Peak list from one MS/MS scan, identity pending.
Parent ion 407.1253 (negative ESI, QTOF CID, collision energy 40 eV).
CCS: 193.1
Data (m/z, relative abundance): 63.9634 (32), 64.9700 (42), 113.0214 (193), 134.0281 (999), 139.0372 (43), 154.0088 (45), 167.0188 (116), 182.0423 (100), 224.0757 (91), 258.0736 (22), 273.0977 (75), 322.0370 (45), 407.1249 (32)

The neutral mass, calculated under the [M-H]- assumption, is 407.1253 + 1.0073 = 408.1326 Da.
188 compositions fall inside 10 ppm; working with C20H22F2N2O3S (+1.6 ppm; RDBE 10).
Peak-by-peak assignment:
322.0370 C15H10F2NO3S-, loss of C5H11N
182.0423 C9H6F2NO-, loss of C11H15NO2S
139.0372 C8H5F2-, loss of C12H16N2O3S
134.0281 C4H8NO2S-, loss of C16H13F2NO
113.0214 C6H3F2-, loss of C14H18N2O3S
Substructures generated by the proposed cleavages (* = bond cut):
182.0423 *C(=O)NC(C)c1ccc(F)c(F)c1
139.0372 *C(C)c1ccc(F)c(F)c1
134.0281 *S(=O)(=O)N1CCCC1
113.0214 *c1ccc(F)c(F)c1
This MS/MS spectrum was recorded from Cc1ccc(S(=O)(=O)N2CCCC2)cc1C(=O)NC(C)c1ccc(F)c(F)c1, which has the formula C20H22F2N2O3S.
Similar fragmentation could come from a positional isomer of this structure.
